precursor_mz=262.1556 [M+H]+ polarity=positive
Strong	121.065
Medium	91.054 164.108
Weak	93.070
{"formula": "C14H19N3O2", "fragments": "164.108 C10H14NO+, 121.065 C8H9O+, 93.070 C7H9+, 91.054 C7H7+", "smiles": "C(c1nc(CC)no1)N(C)Cc1ccccc1OC", "instrument": "Bruker timsTOF Pro 2", "collision_energy": "20 eV", "ccs": "158.5"}
